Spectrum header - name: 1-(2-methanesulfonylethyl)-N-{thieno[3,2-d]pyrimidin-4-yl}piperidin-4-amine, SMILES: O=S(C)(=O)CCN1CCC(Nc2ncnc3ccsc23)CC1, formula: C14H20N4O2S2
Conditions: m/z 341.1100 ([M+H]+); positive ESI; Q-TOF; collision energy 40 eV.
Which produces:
dominant, 30-100%: [96.081 [C6H10N+] 110.097 [C7H12N+] 111.105 [C7H13N+] 136.043 [C4H10NO2S+] 190.091 [C8H16NO2S+]]
intermediate, 5-30%: [83.073 [C5H9N+] 126.092 152.029 [C6H6N3S+] 188.075 [C8H14NO2S+] 341.109 [C14H21N4O2S2+]]
Ion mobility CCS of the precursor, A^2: 171.7
